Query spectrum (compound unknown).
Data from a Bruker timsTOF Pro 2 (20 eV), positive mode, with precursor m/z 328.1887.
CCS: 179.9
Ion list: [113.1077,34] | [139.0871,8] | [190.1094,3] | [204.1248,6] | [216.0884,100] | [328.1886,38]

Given [M+H]+, one obtains M = 328.1887 - 1.0073 = 327.1814 Da.
31 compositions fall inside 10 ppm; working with C16H21N7O (+2.0 ppm; RDBE 10).
Main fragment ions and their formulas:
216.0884 C10H10N5O+, loss of C6H12N2
204.1248 C10H14N5+, loss of C6H8N2O
139.0871 C7H11N2O+, loss of C9H11N5
113.1077 C6H13N2+, loss of C10H9N5O
The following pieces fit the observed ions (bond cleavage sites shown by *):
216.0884 *C(=O)Nc1ccnn1-c1nc(C)cc(C)n1
139.0871 *C(=O)N1CC2CCC1CN2
113.1077 *N1CC2CCC1CN2
The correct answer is N-[1-(4,6-dimethylpyrimidin-2-yl)-1H-pyrazol-5-yl]-2,5-diazabicyclo[2.2.2]octane-2-carboxamide, C16H21N7O, SMILES Cc1cc(C)nc(-n2nccc2NC(=O)N2CC3CCC2CN3)n1.
Can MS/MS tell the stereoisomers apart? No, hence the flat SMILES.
